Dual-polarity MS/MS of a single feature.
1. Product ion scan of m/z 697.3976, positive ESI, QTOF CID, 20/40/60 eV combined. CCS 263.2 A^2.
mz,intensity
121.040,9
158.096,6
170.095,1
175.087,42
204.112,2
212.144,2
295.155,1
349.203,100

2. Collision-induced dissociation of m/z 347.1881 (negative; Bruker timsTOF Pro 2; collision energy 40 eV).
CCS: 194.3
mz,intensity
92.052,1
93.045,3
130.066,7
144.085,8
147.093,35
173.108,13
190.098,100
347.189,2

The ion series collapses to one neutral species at 348.1952 from 697.3976 as [2M+H]+; 348.1954 from 347.1881 as [M-H]-.
1. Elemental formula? C21H24N4O
2. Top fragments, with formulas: from the [2M+H]+ precursor, 349.203 C21H25N4O+; 175.087 C10H11N2O+; 158.096 C11H12N+; 121.040 C6H5N2O+
3. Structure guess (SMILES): Cc1ccc2c(CCNC(=O)c3ccc(NCC4CC4)nc3)c[nH]c2c1
